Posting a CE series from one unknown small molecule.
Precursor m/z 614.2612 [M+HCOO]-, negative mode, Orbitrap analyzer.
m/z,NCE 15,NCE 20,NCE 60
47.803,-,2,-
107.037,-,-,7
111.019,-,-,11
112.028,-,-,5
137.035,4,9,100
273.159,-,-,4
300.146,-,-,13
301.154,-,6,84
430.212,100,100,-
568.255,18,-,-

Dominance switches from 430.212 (C26H28N3O3-) to 137.035 (C6H5N2O2-) across the collision energy range.
Q: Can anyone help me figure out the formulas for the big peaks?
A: 568.255 C32H34N5O5-; 430.212 C26H28N3O3-; 137.035 C6H5N2O2-
Q: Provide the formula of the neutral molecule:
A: C32H35N5O5
Q: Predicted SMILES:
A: COc1ccc(C2(CNC(=O)C(Cc3c[nH]c4ccccc34)NC(=O)Nc3ccc([N+](=O)[O-])cc3)CCCCC2)cc1
Q: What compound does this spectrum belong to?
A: ML-18
